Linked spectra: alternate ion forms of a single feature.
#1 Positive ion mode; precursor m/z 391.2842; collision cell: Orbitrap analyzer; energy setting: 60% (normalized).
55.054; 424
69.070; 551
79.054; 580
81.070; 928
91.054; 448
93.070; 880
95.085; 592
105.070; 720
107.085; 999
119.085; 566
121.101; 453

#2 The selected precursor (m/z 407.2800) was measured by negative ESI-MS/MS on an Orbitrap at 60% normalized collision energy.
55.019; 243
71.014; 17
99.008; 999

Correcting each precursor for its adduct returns 408.2875 from 391.2842 as [M+H-H2O]+; 408.2873 from 407.2800 as [M-H]-.
1. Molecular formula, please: C24H40O5
2. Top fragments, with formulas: from the [M-H]- precursor, 99.008 C4H3O3-; 55.019 C3H3O-
3. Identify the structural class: Prenol lipids / Diterpenoids
4. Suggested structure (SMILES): C=C1CCC2C(C)(C)C(O)CCC2(C)C1CCC(C)CCOC(=O)CCC(=O)O
